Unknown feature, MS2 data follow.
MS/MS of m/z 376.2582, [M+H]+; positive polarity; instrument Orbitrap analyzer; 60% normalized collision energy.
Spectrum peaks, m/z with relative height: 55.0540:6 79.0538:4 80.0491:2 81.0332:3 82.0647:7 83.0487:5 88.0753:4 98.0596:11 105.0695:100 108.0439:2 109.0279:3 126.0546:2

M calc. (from [M+H]+): 376.2582 - 1.0073 = 375.2509 Da
10 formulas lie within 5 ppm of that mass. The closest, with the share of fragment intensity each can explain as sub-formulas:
C15H34N7O2P -0.6 ppm, 100%
C14H30FN9O2 +0.7 ppm, 100%
C21H33N3O3 -3.4 ppm, 100%
Coverage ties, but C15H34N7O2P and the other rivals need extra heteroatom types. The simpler C21H33N3O3 is right (-3.4 ppm; RDBE 7).
Here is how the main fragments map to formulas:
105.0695 C8H9+, loss of C13H25N3O3
98.0596 C5H8NO+, loss of C16H26N2O2
88.0753 C4H10NO+, loss of C17H24N2O2
83.0487 C5H7O+, loss of C16H27N3O2
82.0647 C5H8N+, loss of C16H26N2O3
79.0538 C6H7+, loss of C15H27N3O3
55.0540 C4H7+, loss of C17H27N3O3
Explained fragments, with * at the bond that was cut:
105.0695 *Cc1cccc(C)c1
88.0753 *N1CCOCC1
83.0487 *CC(C*)OCC
79.0538 *c1cccc(*)c1
Formula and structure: C21H33N3O3; CCOC1CC(CNC(=O)N(C)Cc2cccc(C)c2)(N2CCOCC2)C1
